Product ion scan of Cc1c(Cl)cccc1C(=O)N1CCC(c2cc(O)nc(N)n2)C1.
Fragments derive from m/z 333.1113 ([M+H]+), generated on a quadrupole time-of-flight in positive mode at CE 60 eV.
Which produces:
89.039 : 0.150 C7H5+, 90.046 : 0.030 C7H6+, 99.000 : 0.113, 125.016 : 1.000 C7H6Cl+, 153.011 : 0.146 C8H6ClO+
CCS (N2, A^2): 174.0
